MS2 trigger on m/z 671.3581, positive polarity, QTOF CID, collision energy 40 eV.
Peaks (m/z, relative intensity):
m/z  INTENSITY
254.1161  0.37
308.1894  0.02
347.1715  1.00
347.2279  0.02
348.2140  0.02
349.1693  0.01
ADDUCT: [2M+Na]+
FORMULA: C20H24N2O2
FRAGMENTS: 254.1161 C14H17NNaO2+
SMILES: n1ccccc1CC1(O)CCN(C(=O)c2ccc(C)c(C)c2)CC1
